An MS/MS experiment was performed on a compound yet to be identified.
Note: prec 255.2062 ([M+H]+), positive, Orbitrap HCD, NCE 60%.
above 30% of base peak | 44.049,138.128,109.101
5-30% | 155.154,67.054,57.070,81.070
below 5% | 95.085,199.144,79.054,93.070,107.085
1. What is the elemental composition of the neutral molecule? C14H26N2O2
2. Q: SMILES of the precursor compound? CC(C)(C)OC(=O)NC1CCCC12CCNCC2
